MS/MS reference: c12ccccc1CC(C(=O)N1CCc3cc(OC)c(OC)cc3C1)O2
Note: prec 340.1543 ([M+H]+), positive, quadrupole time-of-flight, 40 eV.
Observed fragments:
Strong (> 30 %): 91.0555,119.0499,165.0918
Medium (5–30 %): 135.0818,137.0608,146.0729,147.0693,150.0683,162.0914,176.0710,177.0923,189.0791,192.1034,194.1187,205.0739,220.0972
CCS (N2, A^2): 264.8
